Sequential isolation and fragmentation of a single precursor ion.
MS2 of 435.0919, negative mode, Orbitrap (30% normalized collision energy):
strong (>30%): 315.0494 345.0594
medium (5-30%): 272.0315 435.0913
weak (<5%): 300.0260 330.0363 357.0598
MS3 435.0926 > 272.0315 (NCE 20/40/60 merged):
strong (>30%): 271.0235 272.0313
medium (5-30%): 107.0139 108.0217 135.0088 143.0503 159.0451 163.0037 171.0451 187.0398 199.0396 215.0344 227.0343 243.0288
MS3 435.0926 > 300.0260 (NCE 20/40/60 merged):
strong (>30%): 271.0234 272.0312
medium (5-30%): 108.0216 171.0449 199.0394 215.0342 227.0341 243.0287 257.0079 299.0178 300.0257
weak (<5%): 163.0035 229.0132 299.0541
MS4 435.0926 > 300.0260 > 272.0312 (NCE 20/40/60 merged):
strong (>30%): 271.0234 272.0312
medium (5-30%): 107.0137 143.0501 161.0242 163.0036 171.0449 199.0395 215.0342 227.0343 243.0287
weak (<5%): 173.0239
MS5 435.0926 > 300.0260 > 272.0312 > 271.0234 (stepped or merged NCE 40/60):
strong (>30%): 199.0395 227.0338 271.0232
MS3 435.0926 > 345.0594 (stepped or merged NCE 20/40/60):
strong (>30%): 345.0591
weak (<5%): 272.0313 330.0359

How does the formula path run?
C20H19O11- -(C6H11O5)-> C14H8O6-
C20H19O11- -(C5H11O4)-> C15H8O7- -(CO)-> C14H8O6- -(H)-> C14H7O6-
C20H19O11- -(C3H6O3)-> C17H13O8-
adduct: [M-H]-
formula: C20H20O11
smiles: COc1c(O)ccc2c(=O)c3c(O)c(C4OC(CO)C(O)C(O)C4O)c(O)cc3oc12
name: Irisxanthone
